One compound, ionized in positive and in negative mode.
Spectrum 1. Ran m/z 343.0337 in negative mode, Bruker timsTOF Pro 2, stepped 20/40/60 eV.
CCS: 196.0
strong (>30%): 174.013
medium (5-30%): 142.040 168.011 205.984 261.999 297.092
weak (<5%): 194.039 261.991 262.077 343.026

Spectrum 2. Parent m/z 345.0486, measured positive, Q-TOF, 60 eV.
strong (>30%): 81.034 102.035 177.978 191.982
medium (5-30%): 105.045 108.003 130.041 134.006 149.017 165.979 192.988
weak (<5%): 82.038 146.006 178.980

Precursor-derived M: 344.0410 from 343.0337 as [M-H]-, 344.0413 from 345.0486 as [M+H]+.
- From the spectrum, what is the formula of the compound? C15H12N4O2S2
- Annotated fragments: from the [M+H]+ precursor, 134.006 C7H4NS+, 102.035 C7H4N+, 81.034 C5H5O+
- Molecular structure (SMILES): c1ccc2sc3nnc(SCC(=O)NCc4ccco4)n3c2c1
